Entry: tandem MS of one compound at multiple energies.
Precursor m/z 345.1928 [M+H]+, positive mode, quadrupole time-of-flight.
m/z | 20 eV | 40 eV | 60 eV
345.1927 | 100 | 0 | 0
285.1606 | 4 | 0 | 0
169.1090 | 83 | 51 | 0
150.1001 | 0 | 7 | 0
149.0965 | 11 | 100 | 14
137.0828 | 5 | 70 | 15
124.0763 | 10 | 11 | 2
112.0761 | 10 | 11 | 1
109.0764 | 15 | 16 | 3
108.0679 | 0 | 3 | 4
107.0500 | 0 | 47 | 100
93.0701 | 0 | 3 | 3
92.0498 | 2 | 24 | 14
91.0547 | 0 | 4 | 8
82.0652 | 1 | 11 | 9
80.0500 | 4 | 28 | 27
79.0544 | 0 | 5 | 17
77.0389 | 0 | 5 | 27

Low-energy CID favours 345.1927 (C18H25N4O3+), whereas high-energy CID favours 107.0500 (C7H7O+).
Provide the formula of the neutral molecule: C18H24N4O3. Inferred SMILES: CCCOc1cccc(CC(=O)N2CC(OC)C(c3c[nH]nn3)C2)c1.
